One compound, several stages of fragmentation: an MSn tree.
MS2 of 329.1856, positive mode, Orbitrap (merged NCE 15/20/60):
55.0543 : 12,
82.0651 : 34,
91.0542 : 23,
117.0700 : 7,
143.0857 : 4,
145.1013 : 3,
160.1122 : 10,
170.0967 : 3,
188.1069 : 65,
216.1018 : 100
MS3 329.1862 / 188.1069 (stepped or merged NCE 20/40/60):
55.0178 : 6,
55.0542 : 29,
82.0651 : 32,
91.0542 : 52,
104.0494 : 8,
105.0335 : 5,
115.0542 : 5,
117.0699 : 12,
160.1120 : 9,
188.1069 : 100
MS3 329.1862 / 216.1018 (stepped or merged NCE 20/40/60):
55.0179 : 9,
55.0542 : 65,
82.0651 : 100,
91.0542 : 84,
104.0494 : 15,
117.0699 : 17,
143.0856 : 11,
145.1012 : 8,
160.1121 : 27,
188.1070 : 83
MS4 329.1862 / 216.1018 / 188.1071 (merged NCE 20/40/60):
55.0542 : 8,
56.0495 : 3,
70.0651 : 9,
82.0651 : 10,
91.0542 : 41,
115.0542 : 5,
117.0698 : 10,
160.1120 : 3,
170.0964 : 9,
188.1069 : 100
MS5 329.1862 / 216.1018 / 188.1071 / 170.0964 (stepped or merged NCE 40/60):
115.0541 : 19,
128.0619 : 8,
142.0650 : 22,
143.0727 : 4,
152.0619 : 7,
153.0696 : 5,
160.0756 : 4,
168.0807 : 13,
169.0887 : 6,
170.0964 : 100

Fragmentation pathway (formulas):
C19H25N2O3+, minus C7H11NO2 gives C12H14NO+
C19H25N2O3+, minus C6H11NO gives C13H14NO2+, minus CO gives C12H14NO+, minus H2O gives C12H12N+
adduct: [M+H]+
formula: C19H24N2O3
smiles: O=C(NCC1C2COCC12)C(c1ccccc1)N1CCCCC1=O
